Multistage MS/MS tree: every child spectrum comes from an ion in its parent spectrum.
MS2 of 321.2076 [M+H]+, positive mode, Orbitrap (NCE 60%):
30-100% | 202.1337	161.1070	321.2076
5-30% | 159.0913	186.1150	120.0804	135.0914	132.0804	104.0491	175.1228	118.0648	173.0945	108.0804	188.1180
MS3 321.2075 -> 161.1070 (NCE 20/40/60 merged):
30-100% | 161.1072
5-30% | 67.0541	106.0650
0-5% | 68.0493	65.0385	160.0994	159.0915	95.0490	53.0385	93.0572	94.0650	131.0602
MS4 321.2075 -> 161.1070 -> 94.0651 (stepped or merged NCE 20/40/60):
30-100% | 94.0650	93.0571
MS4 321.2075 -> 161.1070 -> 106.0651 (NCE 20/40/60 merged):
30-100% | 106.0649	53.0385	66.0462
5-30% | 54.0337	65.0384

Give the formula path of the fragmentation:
C20H25N4+ -(C10H12N2)-> C10H13N2+ -(C4H5N)-> C6H8N+
C20H25N4+ -(C10H12N2)-> C10H13N2+ -(C3H5N)-> C7H8N+
1. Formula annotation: C20H24N4
2. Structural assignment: C1(c2nc3c(c(N4CCN(c5ccccc5)CC4)n2)CCC3)CC1
